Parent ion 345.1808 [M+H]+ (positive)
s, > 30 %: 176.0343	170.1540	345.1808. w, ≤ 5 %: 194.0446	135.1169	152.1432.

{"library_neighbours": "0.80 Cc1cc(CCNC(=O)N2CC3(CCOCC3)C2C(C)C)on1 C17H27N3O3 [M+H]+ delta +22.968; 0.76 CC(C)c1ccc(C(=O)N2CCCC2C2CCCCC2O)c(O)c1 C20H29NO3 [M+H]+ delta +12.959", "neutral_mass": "344.1736", "candidate_formulas": "C19H24N2O4 (-0.2 ppm), C16H28ClF3O2 (+1.5 ppm), C12H30ClN4O3P (-2.6 ppm), C15H31F2O2PS (-4.4 ppm); 27 CHNOPSFCl formulas within 5 ppm", "formula": "C19H24N2O4", "fragments": "176.0343 C9H6NO3+, 170.1540 C10H20NO+", "smiles": "O=C1COc2cccc(C(=O)N3CCCC(C4CCOCC4)C3)c2N1", "instrument": "Orbitrap ID-X", "collision_energy": "NCE 20"}
